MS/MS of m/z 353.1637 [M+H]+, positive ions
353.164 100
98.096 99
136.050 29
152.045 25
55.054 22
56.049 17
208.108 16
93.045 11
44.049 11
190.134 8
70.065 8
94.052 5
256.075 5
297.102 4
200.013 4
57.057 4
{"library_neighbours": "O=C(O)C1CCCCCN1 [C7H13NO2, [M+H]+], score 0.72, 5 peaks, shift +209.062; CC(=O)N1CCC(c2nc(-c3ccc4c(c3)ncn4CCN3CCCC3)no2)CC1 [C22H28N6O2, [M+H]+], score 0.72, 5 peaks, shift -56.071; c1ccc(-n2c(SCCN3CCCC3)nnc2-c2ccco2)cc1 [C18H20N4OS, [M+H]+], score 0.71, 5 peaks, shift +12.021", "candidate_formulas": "C19H20F4N2 (+0.5 ppm), C11H25ClN8OS (+1.0 ppm), C16H24N4O3S (-1.4 ppm), C10H25N8O2PS (+1.5 ppm), C11H24F4N4O2S (+2.3 ppm); 26 CHNOPSFCl formulas within 5 ppm", "formula": "C16H24N4O3S", "precursor_ion": "C16H25N4O3S+", "fragments": "136.050 C6H6N3O+; 98.096 C6H12N+; 55.054 C4H7+", "rdbe": "7", "smiles": "CCCCn1nc2ccc(S(=O)(=O)N3CCCCCC3)cn2c1=O", "name": "6-(AZEPANE-1-SULFONYL)-2-BUTYL-2H,3H-[1,2,4]TRIAZOLO[4,3-A]PYRIDIN-3-ONE", "instrument": "Orbitrap ID-X, MSn scans merged into one pseudo-MS2", "collision_energy": "stepped or merged NCE 20/40/45/60"}
